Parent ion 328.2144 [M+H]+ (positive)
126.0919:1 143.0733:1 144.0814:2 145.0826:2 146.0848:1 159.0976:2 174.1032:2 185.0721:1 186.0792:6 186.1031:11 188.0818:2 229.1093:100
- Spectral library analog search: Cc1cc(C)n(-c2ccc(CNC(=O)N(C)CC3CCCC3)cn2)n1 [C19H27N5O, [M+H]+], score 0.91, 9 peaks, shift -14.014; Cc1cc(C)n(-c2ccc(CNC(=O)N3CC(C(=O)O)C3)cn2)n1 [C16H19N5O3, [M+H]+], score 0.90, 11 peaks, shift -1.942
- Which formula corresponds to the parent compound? C18H25N5O
- Formula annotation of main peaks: 229.1093 C12H13N4O+, 186.1031 C11H12N3+
- Loss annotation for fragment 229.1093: C6H13N
- Groups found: urea; pyridine; piperidine; pyrazole
- Canonical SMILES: Cc1cc(C)n(-c2ccc(CNC(=O)N3CCCCC3C)cn2)n1
- Which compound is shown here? N-{[6-(3,5-dimethyl-1H-pyrazol-1-yl)pyridin-3-yl]methyl}-2-methylpiperidine-1-carboxamide
- Instrument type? Bruker timsTOF Pro 2
- CE: 40 eV
- CCS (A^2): 186.3
